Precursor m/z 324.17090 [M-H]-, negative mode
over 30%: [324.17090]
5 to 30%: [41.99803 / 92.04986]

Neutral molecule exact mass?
325.1790
Possible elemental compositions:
C19H23N3O2 (-2.6 ppm), C10H25FN7O2P (-3.0 ppm), C12H28N3O5P (+4.7 ppm); 14 CHNOPSFCl formulas within 5 ppm
Suggest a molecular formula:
C19H23N3O2
Indicative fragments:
41.99803 = cyanate
SMILES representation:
n1ccc(C(=O)Nc2ccc(C(=O)N(CCC)CCC)cc2)cc1
Name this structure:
N-{4-[(dipropylamino)carbonyl]phenyl}isonicotinamide
MS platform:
Orbitrap ID-X
Energy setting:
45% (normalized)
